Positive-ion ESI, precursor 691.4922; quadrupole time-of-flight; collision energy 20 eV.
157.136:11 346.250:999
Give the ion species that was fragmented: [2M+H]+. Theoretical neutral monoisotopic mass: 345.2416. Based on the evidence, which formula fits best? C20H31N3O2. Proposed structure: C(C)(=O)N1CCC(CN(C)C(=O)NCc2ccc(C(C)(C)C)cc2)C1.
